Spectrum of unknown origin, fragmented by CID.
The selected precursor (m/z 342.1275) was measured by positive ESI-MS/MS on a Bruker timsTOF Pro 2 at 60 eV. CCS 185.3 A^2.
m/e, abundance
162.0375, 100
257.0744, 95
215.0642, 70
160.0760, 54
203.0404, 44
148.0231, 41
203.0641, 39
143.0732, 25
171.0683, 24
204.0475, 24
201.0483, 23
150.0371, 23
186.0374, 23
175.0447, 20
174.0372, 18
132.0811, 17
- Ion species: [M+H]+
- Formula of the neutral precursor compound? C18H19N3O2S
- Give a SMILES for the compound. O=C1CCc2cc(-c3csc(CCN4CCCC4=O)n3)ccc2N1
